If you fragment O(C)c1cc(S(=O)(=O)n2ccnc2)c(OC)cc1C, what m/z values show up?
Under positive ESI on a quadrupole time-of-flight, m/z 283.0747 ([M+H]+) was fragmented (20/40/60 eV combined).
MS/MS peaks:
* 215.0379: 21 [C9H11O4S+]
* 167.0710: 31
* 151.0761: 59 [C9H11O2+]
* 139.0760: 23 [C8H11O2+]
* 123.0811: 64 [C8H11O+]
* 121.0654: 27 [C8H9O+]
* 91.0547: 100 [C7H7+]
* 77.0391: 32 [C6H5+]
Collision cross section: 161.7
